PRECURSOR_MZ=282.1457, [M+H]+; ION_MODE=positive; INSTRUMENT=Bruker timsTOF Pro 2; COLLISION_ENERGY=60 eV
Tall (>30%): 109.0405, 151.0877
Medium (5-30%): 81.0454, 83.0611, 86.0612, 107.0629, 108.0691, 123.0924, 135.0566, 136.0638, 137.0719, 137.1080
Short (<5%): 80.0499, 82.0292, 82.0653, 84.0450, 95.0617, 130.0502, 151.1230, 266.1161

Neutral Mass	281.1376
Precursor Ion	C13H20N3O4+
Fragments	151.0877 C8H11N2O+, 135.0566 C7H7N2O+, 109.0405 C5H5N2O+
Formula	C13H19N3O4
Rdbe	6
Groups	carboxylic acid; amide; morpholine; pyrazole
Smiles	O=C(O)C1CN(C(=O)c2cc(C(C)C)nn2C)CCO1
